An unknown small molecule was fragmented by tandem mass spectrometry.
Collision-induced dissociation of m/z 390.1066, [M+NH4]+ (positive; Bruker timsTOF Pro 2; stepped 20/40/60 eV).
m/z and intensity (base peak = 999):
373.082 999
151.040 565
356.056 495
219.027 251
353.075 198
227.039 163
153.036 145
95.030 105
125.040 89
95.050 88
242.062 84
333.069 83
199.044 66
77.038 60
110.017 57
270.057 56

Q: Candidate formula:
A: C16H12F4N2O4
Q: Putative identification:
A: N-(3-carbamoyl-4-fluorophenyl)-5-methoxy-2-(trifluoromethoxy)benzamide
Q: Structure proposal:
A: COc1ccc(OC(F)(F)F)c(C(=O)Nc2ccc(F)c(C(N)=O)c2)c1
